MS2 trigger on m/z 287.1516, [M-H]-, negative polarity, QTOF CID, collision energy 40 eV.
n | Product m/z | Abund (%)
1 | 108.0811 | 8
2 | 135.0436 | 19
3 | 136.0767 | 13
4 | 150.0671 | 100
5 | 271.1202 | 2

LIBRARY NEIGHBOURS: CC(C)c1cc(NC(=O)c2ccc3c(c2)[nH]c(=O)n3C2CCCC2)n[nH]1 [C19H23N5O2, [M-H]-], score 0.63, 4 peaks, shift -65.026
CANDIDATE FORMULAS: C7H22ClFN8O (-0.1 ppm), C15H20N4O2 (+0.9 ppm), C8H17FN10O (+6.2 ppm); 15 CHNOPSFCl formulas within 10 ppm
FORMULA: C15H20N4O2
PRECURSOR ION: C15H19N4O2-
FRAGMENTS: 150.0671 C7H8N3O-; 136.0767 C8H10NO-; 135.0436 C8H7O2-
GROUPS: amide, pyridine, pyrazole
SMILES: CCc1n[nH]c(NC(=O)c2cc(O)nc(C(C)C)c2)c1C
